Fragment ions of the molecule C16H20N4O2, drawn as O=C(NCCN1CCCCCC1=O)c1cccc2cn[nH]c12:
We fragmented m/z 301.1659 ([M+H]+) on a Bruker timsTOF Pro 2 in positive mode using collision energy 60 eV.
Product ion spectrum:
117.045 100 C7H5N2+
90.034 94
140.108 84 C8H14NO+
145.041 69 C8H5N2O+
144.056 32 C8H6N3+
139.124 10 C8H15N2+
112.113 8 C7H14N+
98.061 8 C5H8NO+
96.082 2 C6H10N+
85.052 2
84.081 2 C5H10N+
